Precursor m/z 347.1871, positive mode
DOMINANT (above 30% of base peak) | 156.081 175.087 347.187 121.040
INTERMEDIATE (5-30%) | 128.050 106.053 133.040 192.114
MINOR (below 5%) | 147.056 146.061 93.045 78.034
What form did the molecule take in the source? [M+H]+. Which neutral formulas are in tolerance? C21H22N4O (+1.3 ppm), C9H25F2N8O2P (-2.3 ppm), C17H30O5S (-4.5 ppm), C11H28FN4O5P (+4.9 ppm); 44 CHNOPSFCl formulas within 10 ppm. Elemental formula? C21H22N4O. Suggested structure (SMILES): O=C(NCCc1ccc2ccccc2n1)c1ccc(NCC2CC2)nc1. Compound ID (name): 6-[(cyclopropylmethyl)amino]-N-[2-(quinolin-2-yl)ethyl]pyridine-3-carboxamide. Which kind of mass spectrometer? Bruker timsTOF Pro 2. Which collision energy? stepped 20/40/60 eV. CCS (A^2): 193.2.
